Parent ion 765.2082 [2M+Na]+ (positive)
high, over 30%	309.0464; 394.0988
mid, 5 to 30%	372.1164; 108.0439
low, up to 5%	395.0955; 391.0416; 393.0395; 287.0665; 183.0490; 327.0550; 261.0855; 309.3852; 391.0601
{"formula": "C16H16F3N3O4", "fragments": "108.0439 C6H6NO+", "smiles": "O=C1CCCN1C(=O)NC1CCN(c2cccc(OC(F)(F)F)c2)C1=O", "name": "2-oxo-N-{2-oxo-1-[3-(trifluoromethoxy)phenyl]pyrrolidin-3-yl}pyrrolidine-1-carboxamide", "instrument": "Bruker timsTOF Pro 2", "collision_energy": "60 eV", "ccs": "250.7"}
